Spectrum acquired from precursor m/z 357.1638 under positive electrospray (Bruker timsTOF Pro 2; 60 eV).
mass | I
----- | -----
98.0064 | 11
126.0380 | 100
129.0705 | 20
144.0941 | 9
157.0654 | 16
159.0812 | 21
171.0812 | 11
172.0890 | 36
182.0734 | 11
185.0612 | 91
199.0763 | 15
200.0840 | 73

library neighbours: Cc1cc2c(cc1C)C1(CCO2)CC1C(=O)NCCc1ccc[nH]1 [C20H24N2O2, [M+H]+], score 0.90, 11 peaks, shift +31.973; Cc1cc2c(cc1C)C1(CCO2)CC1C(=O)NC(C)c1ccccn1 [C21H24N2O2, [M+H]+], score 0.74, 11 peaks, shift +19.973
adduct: [M+H]+
neutral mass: 356.1558
candidate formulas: C20H24N2O2S (+1.9 ppm), C13H21FN8OS (+6.2 ppm), C10H19F3N8O3 (+9.3 ppm), C16H20N8S (+9.4 ppm); 73 CHNOPSFCl formulas within 10 ppm
formula: C20H24N2O2S
precursor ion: C20H25N2O2S+
fragments: 200.0840 C13H12O2+; 185.0612 C12H9O2+; 126.0380 C6H8NS+
smiles: Cc1cc2c(cc1C)C1(CCO2)CC1C(=O)NC(C)(C)c1nccs1
